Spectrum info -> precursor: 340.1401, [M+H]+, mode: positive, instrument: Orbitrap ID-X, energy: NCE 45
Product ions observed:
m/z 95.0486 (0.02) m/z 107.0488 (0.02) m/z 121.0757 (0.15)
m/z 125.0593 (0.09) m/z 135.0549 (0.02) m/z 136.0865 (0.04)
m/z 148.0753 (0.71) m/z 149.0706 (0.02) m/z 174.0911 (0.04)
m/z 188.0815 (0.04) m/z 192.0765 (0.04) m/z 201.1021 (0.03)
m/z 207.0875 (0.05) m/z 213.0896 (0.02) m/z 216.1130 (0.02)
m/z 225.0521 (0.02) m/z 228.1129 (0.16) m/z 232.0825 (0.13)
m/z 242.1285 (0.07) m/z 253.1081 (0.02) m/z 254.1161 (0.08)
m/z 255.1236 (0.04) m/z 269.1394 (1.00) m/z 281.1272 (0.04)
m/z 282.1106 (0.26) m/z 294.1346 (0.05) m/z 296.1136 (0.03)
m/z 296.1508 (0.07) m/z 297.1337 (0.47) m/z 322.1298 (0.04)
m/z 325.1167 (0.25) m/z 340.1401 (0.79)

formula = C17H17N5O3
smiles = COc1cccc(-n2c(C)c(C)n3c4c(=O)[nH]c(=O)n(C)c4nc23)c1
